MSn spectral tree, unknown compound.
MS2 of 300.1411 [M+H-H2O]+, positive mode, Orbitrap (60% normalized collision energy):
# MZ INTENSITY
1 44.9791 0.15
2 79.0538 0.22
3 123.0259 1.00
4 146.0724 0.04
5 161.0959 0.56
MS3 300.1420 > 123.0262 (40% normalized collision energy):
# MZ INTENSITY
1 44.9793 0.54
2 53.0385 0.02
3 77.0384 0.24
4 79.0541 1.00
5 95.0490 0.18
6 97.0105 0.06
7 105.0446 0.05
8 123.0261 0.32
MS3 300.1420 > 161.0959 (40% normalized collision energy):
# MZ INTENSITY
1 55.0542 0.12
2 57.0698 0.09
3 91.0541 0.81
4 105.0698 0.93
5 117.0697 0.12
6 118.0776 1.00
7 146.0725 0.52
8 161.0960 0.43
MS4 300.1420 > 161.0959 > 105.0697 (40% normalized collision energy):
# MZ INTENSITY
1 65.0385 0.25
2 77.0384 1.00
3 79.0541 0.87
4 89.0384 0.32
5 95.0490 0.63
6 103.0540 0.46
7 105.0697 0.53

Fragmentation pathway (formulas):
C18H22NOS+ -(C11H15NO)-> C7H7S+
C18H22NOS+ -(C7H9NS)-> C11H13O+ -(C3H4O)-> C8H9+
{"formula": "C18H23NO2S", "smiles": "CC(C)(C)c1ccc(C(=O)NCCC(O)c2cccs2)cc1"}
